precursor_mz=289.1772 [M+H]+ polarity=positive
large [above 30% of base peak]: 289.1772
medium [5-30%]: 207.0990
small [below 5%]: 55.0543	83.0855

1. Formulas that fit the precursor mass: C14H20N6O (+0.2 ppm), C16H23F3O (-0.6 ppm), C14H28N2S2 (+1.8 ppm), C13H24F4O2 (-4.6 ppm), C9H20F4N6 (+4.7 ppm); 8 CHNOPSFCl formulas within 5 ppm
2. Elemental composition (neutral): C14H20N6O
3. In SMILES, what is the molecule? CN(C(=O)c1n[nH]nc1-c1ccnn1C)C1CC(C)(C)C1
4. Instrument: Orbitrap ID-X
5. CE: NCE 15
